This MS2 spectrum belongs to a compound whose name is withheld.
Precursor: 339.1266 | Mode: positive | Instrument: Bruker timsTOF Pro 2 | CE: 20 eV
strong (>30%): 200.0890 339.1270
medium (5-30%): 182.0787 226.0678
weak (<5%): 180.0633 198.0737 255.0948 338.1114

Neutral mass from [M+H]+: 339.1266 - 1.0073 = 338.1193 Da.
73 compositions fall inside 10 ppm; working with C15H16F2N4O3 (+0.8 ppm; RDBE 9).
Subformula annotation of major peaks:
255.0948 C12H13F2N2O2+, loss of C3H4N2O
226.0678 C11H10F2NO2+, loss of C4H7N3O
200.0890 C10H12F2NO+, loss of C5H5N3O2
182.0787 C10H10F2N+, loss of C5H7N3O3
What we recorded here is 2-(2,4-difluorophenyl)-N-[(4-methyl-1,2,5-oxadiazol-3-yl)methyl]morpholine-4-carboxamide, with formula C15H16F2N4O3 and SMILES Cc1nonc1CNC(=O)N1CCOC(c2ccc(F)cc2F)C1.
